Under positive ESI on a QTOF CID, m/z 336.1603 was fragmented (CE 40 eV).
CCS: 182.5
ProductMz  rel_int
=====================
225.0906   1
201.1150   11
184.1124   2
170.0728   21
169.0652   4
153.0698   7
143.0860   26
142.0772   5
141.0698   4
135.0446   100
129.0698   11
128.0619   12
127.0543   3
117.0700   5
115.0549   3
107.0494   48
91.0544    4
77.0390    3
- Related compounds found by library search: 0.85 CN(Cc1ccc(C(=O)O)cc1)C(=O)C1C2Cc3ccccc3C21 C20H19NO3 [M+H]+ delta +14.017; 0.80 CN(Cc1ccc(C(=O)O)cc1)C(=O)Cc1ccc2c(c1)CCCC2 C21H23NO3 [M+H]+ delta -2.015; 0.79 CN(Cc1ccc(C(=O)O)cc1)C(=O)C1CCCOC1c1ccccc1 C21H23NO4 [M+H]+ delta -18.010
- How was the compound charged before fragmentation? [M+H]+
- Which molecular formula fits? C21H21NO3
- Diagnostic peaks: 91.0544 = benzyl/tropylium
- SMILES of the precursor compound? CN(Cc1ccc(C(=O)O)cc1)C(=O)C1CC12CCc1ccccc12
